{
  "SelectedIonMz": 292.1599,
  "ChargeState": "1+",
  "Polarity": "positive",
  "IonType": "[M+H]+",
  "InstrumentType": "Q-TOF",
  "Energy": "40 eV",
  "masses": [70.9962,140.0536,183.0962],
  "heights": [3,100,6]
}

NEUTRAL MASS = 291.1518
CANDIDATE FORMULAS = C11H22FN5OS (-1.0 ppm), C15H27Cl2N (+2.0 ppm), C14H21N5S (+2.9 ppm), C13H23ClFN3O (+4.3 ppm), C13H25NO4S (+7.5 ppm); 15 CHNOPSFCl formulas within 10 ppm
FORMULA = C14H21N5S
FRAGMENTS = 183.0962 C9H15N2S+; 140.0536 C7H10NS+
RDBE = 7
SMILES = CC(C)c1nc(CN(C)Cc2nnc3n2CCC3)cs1
